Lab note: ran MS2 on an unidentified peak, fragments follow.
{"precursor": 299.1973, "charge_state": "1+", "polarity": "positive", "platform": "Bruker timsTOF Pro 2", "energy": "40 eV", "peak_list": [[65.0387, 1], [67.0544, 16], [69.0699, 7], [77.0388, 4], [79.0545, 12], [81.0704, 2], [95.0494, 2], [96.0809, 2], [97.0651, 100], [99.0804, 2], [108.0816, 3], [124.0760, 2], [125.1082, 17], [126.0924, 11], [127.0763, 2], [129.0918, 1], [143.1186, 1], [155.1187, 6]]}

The [M+H]+ assignment implies a neutral mass of 299.1973 - 1.0073 = 298.1900 Da.
Note: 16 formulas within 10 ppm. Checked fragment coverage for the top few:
C16H22N6 -1.9 ppm, 34%
C15H26N2O4 +2.6 ppm, 100%
C13H23FN6O -5.7 ppm, 98%
m/z 127.0763 is explained by C15H26N2O4 as C7H11O2+; no subformula of C13H23FN6O matches it.
Preferred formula C15H26N2O4 -- +2.6 ppm, RDBE 4, strongest fragment support.
Interpreting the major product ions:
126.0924 C7H12NO+, loss of C8H15NO3
125.1082 C7H13N2+, loss of C8H14O4
97.0651 C6H9O+, loss of C9H18N2O3
79.0545 C6H7+, loss of C9H20N2O4
67.0544 C5H7+, loss of C10H20N2O4
The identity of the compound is COCC1(C(=O)N2CCCC(CC(N)=O)C2)CCOCC1, formula C15H26N2O4.
